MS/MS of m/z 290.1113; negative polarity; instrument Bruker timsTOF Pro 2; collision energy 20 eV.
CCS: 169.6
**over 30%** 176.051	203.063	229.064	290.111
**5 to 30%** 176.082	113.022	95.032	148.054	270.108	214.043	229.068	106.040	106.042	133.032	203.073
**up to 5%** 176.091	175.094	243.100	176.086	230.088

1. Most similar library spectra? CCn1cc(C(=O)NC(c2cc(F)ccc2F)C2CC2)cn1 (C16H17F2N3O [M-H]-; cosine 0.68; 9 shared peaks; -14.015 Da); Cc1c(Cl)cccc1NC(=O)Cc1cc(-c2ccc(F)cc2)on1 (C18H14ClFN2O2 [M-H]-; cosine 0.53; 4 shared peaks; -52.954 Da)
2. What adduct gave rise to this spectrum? [M-H]-
3. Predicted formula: C15H15F2N3O
4. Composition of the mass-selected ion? C15H14F2N3O-
5. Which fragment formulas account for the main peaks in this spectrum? 270.108 C15H13FN3O-; 176.082 C9H10N3O-; 113.022 C6H3F2-
6. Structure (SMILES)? C(=O)(NC(c1cc(F)ccc1F)C1CC1)c1cnn(C)c1
